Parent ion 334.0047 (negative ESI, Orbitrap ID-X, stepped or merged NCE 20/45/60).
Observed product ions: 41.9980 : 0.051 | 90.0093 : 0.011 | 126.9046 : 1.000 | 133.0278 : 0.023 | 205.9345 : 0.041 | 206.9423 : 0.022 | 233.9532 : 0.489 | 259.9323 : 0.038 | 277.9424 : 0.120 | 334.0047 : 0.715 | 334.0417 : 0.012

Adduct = [M-H]-
Formula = C10H14IN3O2
Neutral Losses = C4H8 (butene) to 277.9424; C5H8O2 (a Boc group, as isobutene + CO2) to 233.9532
Diagnostic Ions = 126.9046 = iodide; 41.9980 = cyanate
Smiles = N1(C(=O)OC(C)(C)C)Cc2[nH]nc(I)c2C1
